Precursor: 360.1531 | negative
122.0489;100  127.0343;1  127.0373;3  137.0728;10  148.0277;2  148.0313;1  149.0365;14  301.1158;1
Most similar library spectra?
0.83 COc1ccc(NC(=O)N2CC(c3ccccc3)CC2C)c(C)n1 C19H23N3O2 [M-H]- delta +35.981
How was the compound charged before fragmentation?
[M-H]-
Neutral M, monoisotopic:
361.1602
Which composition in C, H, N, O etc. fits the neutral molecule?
C19H21F2N3O2
Identify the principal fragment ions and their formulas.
149.0365 C7H5N2O2-; 127.0373 C7H5F2-; 122.0489 C6H6N2O-
Substructure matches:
methoxy, urea, benzene ring, pyridine, piperidine, aryl fluoride
Enter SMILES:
COc1ccc(NC(=O)N2CCCC(c3cc(F)ccc3F)C2)c(C)n1
Instrument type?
Bruker timsTOF Pro 2
Collision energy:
40 eV
CCS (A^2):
189.6
